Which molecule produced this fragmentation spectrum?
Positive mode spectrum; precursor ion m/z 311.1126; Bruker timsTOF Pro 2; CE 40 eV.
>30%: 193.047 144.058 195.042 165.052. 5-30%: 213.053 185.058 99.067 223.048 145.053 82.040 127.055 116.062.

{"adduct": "[M+H]+", "neutral_mass": "310.1041", "precursor_ion": "C14H14F3N4O+", "fragments": "195.042 C11H6F3+; 193.047 C11H7F2O+; 165.052 C10H7F2+", "formula": "C14H13F3N4O", "rdbe": "9", "groups": "amide; benzene ring; trifluoromethyl", "smiles": "O=C(NCc1nnc[nH]1)C1CC1c1cccc(C(F)(F)F)c1", "name": "N-[(4H-1,2,4-triazol-3-yl)methyl]-2-[3-(trifluoromethyl)phenyl]cyclopropane-1-carboxamide"}
